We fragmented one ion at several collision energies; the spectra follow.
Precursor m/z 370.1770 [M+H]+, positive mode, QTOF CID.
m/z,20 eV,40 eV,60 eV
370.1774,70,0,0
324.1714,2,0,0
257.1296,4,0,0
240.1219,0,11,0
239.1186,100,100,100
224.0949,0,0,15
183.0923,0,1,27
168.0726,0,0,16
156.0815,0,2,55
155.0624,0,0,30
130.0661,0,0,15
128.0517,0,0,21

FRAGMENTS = 239.1186 C15H15N2O+; 183.0923 C12H11N2+
FORMULA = C20H23N3O4
NAME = 4-[1-(4-ethylphenyl)-1H,4H,5H,6H-cyclopenta[c]pyrazole-3-carbonyl]morpholine-2-carboxylic acid
SMILES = CCc1ccc(-n2nc(C(=O)N3CCOC(C(=O)O)C3)c3c2CCC3)cc1
